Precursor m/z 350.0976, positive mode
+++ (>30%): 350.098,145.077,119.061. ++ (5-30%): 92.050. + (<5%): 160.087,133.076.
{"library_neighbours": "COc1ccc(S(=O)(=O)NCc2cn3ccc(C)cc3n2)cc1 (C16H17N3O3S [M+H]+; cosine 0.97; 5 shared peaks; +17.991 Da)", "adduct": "[M+H]+", "candidate_formulas": "C16H16FN3O3S (+2.0 ppm), C9H21Cl2N5O5 (-4.7 ppm), C18H17ClFNO3 (+6.4 ppm), C10H17Cl2N9O (-8.6 ppm), C12H20Cl2F3N3O (-9.2 ppm); 99 CHNOPSFCl formulas within 10 ppm", "formula": "C16H16FN3O3S", "fragments": "119.061 C7H7N2+", "groups": "methoxy; sulfonamide; benzene ring; pyridine; imidazole; aryl fluoride", "smiles": "COc1ccc(S(=O)(=O)NCc2cn3ccc(C)cc3n2)cc1F", "name": "3-fluoro-4-methoxy-N-({7-methylimidazo[1,2-a]pyridin-2-yl}methyl)benzene-1-sulfonamide", "instrument": "Bruker timsTOF Pro 2", "collision_energy": "20/40/60 eV combined", "ccs": "182.5"}
